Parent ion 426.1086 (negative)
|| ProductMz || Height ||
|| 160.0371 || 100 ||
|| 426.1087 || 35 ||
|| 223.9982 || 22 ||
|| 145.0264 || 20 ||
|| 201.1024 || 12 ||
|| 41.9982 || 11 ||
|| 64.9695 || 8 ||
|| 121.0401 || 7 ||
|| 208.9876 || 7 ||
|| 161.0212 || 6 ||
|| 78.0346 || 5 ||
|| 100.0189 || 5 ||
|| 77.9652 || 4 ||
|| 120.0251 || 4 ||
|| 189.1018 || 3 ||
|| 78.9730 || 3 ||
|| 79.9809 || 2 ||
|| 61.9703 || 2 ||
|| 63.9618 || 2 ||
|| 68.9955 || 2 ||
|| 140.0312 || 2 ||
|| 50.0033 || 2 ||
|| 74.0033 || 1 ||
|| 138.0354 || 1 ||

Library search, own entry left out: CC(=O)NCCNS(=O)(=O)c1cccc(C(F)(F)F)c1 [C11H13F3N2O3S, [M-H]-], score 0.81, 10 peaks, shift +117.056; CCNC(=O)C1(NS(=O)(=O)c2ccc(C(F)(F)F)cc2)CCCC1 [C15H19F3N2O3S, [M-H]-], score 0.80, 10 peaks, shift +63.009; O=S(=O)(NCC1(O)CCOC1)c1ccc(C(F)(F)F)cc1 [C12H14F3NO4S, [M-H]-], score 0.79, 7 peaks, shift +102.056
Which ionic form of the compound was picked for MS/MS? [M-H]-
What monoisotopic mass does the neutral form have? 427.1177
Formulas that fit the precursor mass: C13H18F4N7O3P (+3.3 ppm), C12H28F2N3O5PS2 (-4.0 ppm), C19H20F3N3O3S (-4.4 ppm), C20H27ClNO3PS (+4.9 ppm); 122 CHNOPSFCl formulas within 5 ppm
So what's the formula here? C19H20F3N3O3S
Assigned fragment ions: 201.1024 C12H13N2O-, 145.0264 C7H4F3-, 121.0401 C6H5N2O-, 78.0346 C5H4N-, 77.9652 NO2S-, 64.9695 HO2S-, 41.9982 CNO-
Which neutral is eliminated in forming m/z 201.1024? C7H6F3NO2S
Any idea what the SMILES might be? FC(F)(F)c1ccc(S(=O)(=O)NCC2CCN(C(=O)c3ccncc3)CC2)cc1
MS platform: Orbitrap ID-X, MSn scans merged into one pseudo-MS2
CE: stepped or merged NCE 20/40/45/60
